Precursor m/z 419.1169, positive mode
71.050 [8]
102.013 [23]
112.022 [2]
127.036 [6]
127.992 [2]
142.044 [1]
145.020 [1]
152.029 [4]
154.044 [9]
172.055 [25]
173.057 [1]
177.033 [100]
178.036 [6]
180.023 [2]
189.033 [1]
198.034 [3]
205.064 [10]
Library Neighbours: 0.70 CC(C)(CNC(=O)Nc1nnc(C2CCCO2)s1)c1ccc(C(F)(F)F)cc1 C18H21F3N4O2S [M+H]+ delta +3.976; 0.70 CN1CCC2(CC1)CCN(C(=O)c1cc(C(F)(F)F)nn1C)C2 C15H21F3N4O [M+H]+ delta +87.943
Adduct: [M+H]+
Neutral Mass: 418.1087
Formula: C17H18F4N4O2S
Fragments: 102.013 C2H4N3S+; 71.050 C4H7O+
Smiles: CC(C)(NC(=O)Nc1nnc(C2CCCO2)s1)c1ccc(F)c(C(F)(F)F)c1
Name: 1-{2-[4-fluoro-3-(trifluoromethyl)phenyl]propan-2-yl}-3-[5-(oxolan-2-yl)-1,3,4-thiadiazol-2-yl]urea
Instrument: Bruker timsTOF Pro 2
Collision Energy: 60 eV
Ccs: 191.5
